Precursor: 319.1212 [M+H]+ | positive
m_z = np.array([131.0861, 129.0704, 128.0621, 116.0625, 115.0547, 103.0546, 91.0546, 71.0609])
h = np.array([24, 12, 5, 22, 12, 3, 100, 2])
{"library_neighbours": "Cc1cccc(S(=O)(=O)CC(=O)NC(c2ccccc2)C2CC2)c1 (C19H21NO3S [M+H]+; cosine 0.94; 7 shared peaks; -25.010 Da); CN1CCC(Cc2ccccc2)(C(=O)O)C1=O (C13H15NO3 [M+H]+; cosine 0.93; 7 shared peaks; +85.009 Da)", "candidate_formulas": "C17H19ClN2O2 (+1.3 ppm), C10H15F5N4O2 (+7.6 ppm), C12H16F6N2O (-8.7 ppm); 60 CHNOPSFCl formulas within 10 ppm", "formula": "C17H19ClN2O2", "groups": "amide, benzene ring, aryl chloride", "smiles": "c12ccccc1CCC(N(C)C(=O)Cc1c(C)noc1Cl)C2", "instrument": "Bruker timsTOF Pro 2", "collision_energy": "60 eV", "ccs": "176.3"}
